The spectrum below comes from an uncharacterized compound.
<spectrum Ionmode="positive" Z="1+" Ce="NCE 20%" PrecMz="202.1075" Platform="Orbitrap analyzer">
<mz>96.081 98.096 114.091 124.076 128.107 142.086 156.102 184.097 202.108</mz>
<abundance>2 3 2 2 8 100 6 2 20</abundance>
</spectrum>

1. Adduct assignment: [M+H]+
2. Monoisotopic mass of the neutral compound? 201.1001
3. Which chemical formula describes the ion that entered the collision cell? C9H16NO4+
4. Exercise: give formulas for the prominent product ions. 156.102 C8H14NO2+; 142.086 C7H12NO2+; 128.107 C7H14NO+
5. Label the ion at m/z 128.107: C7H14NO+
6. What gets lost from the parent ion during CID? CH2O2 (formic acid (or H2O + CO)) to 156.102; C2H4O2 (acetic acid) to 142.086
7. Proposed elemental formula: C9H15NO4
8. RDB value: 3
9. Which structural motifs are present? carboxylic acid; lactam; methoxy
10. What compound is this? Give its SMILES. COC1CCCCN(CC(=O)O)C1=O
